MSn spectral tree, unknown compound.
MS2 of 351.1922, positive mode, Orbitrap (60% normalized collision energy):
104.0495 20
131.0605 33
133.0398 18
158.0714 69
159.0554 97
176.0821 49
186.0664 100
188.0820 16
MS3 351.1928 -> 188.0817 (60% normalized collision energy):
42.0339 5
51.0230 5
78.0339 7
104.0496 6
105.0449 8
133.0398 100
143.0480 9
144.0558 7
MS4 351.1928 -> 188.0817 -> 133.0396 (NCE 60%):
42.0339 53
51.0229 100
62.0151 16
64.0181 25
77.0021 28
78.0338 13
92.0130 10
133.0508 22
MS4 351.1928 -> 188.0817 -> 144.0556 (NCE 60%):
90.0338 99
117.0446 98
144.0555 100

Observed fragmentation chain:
C19H23N6O+ -(C9H13N3)-> C10H10N3O+ -(C3H5N)-> C7H5N2O+
C19H23N6O+ -(C9H13N3)-> C10H10N3O+ -(C2H4O)-> C8H6N3+
adduct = [M+H]+
formula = C19H22N6O
smiles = n1cccc(C(=O)N2CCC(c3ccnn3C)CC2)c1-c1cnn(C)c1
name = 2-(1-methyl-1H-pyrazol-4-yl)-3-[4-(1-methyl-1H-pyrazol-5-yl)piperidine-1-carbonyl]pyridine
